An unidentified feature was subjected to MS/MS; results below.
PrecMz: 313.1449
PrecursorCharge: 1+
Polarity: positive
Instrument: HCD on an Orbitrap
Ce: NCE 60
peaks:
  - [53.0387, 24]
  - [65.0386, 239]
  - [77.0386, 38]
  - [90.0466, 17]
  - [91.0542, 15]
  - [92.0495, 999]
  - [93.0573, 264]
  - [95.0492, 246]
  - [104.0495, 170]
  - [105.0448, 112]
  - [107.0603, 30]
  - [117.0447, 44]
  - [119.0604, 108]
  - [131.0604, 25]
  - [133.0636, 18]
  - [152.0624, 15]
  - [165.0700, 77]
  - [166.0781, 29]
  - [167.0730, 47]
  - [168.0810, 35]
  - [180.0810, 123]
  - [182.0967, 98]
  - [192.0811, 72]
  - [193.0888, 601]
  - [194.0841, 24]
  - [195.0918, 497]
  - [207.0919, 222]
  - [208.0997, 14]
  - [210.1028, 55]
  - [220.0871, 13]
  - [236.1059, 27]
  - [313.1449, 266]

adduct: [M+H]+
precursor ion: C20H17N4+
diagnostic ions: 77.0386 = phenyl
formula: C20H16N4
groups: aniline nitrogen; guanidine; benzene ring
smiles: c1ccc(N2N=C3N(c4ccccc4)C2N3c2ccccc2)cc1
